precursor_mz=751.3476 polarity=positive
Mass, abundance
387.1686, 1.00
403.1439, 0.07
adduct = [2M+Na]+
formula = C22H24N2O3
fragments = 387.1686 C22H24N2NaO3+
rdbe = 12
instrument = Bruker timsTOF Pro 2
collision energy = 20 eV
ccs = 264.0
